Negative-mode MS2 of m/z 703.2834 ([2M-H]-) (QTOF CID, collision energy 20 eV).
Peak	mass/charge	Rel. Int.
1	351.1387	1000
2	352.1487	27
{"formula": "C17H24N2O4S"}
